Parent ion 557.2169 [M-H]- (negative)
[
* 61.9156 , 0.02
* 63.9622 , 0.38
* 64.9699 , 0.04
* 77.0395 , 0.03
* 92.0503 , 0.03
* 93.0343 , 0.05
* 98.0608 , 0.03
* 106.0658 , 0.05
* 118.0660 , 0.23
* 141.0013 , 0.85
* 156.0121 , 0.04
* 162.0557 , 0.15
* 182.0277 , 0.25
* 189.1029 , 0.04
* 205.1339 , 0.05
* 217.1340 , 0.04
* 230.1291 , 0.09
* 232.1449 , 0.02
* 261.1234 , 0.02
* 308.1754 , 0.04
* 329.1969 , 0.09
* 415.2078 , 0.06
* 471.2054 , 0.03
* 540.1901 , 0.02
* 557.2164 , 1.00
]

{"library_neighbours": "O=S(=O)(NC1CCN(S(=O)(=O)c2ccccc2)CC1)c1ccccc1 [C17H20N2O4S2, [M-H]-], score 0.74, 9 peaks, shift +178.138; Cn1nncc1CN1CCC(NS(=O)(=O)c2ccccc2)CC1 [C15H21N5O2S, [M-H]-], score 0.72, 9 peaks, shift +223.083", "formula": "C26H34N6O6S", "fragments": "182.0277 C8H8NO2S-, 141.0013 C6H5O2S-, 63.9622 O2S-", "smiles": "NC(N)=NCCCCC(=O)Nc1ccc(CC(NC(=O)C2CCCN2S(=O)(=O)c2ccccc2)C(=O)O)cc1", "instrument": "Orbitrap ID-X, MSn scans merged into one pseudo-MS2", "collision_energy": "merged NCE 20/40/45/60"}
